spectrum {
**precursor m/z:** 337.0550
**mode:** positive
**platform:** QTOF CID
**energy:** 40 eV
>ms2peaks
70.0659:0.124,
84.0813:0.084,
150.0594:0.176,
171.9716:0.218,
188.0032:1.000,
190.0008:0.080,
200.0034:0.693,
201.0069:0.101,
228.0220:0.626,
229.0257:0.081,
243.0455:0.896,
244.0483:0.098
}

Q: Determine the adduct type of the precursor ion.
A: [M+H]+
Q: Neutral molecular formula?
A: C13H18Cl2N2O2S
Q: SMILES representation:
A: CS(=O)(=O)CCN1CCN(c2c(Cl)cccc2Cl)CC1
Q: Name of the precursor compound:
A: 1-(2,6-dichlorophenyl)-4-(2-methanesulfonylethyl)piperazine
